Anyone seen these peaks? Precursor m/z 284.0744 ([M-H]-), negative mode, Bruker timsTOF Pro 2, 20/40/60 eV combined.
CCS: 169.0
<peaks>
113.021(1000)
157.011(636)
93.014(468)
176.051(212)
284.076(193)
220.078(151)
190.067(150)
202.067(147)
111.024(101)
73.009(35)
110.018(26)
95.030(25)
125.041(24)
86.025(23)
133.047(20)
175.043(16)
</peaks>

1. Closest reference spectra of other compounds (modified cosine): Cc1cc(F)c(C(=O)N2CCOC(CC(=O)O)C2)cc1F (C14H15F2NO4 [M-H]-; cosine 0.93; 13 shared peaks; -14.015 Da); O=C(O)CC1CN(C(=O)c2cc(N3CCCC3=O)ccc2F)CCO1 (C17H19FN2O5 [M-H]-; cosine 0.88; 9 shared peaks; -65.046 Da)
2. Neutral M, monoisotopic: 285.0813
3. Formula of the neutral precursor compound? C13H13F2NO4
4. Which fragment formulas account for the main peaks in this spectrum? 220.078 C12H11FNO2-; 113.021 C6H3F2-; 93.014 C6H2F-
5. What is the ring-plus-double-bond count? 7
6. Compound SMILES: C(C(=O)O)C1CN(C(=O)c2cc(F)ccc2F)CCO1
7. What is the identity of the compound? 2-[4-(2,5-difluorobenzoyl)morpholin-2-yl]acetic acid
